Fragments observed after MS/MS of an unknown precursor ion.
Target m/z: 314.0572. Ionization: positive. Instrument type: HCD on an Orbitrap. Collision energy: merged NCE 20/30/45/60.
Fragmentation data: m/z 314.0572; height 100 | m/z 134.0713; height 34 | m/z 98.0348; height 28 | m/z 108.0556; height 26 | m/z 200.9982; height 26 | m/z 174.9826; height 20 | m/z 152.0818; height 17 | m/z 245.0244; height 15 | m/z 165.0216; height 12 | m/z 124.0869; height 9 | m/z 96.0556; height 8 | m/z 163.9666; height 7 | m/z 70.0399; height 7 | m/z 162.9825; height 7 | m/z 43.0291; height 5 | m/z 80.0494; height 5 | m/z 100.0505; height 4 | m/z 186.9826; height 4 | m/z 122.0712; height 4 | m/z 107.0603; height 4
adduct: [M+H]+
neutral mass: 313.0497
fragments: 245.0244 C10H11Cl2N2O+, 200.9982 C8H7Cl2N2+, 174.9826 C6H5Cl2N2+, 165.0216 C8H6ClN2+, 152.0818 C7H10N3O+, 134.0713 C7H8N3+, 108.0556 C5H6N3+, 98.0348 C3H4N3O+
formula: C12H13Cl2N5O
rdbe: 8
groups: aniline nitrogen, pyridine, aryl chloride
smiles: Clc1cnc(NCC2CCC(c3ncn[nH]3)O2)c(Cl)c1
name: 3,5-dichloro-N-{[(2R,5S)-5-(1H-1,2,4-triazol-5-yl)oxolan-2-yl]methyl}pyridin-2-amine
